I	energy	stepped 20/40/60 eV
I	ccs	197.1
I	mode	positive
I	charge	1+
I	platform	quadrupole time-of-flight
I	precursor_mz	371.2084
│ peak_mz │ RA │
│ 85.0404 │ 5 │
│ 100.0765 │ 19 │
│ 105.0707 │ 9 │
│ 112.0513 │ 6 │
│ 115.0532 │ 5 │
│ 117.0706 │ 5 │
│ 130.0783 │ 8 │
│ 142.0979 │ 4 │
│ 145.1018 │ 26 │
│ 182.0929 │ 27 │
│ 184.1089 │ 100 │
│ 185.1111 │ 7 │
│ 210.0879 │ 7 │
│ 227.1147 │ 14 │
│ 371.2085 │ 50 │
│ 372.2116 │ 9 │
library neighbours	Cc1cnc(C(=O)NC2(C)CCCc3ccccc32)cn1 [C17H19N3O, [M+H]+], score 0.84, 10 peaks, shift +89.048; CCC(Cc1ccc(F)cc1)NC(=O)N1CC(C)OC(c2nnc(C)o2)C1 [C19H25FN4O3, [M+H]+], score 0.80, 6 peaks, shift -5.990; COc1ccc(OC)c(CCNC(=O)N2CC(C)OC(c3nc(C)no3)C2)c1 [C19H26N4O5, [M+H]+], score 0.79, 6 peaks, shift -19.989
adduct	[M+H]+
formula	C20H26N4O3
fragments	184.1089 C8H14N3O2+; 182.0929 C8H12N3O2+; 145.1018 C11H13+
diagnostic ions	100.0765 = methylene-morpholinium
smiles	Cc1nnc(C2CN(C(=O)NC3CC(c4ccccc4C)C3)CC(C)O2)o1
